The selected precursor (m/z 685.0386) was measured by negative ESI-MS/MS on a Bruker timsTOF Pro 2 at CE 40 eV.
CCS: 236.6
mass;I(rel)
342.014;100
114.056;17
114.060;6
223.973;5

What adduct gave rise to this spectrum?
[2M-H]-
Suggest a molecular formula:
C14H15BrFNO3
Q: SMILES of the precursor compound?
O=C(O)C1CCN(C(=O)CCc2ccc(Br)cc2F)C1
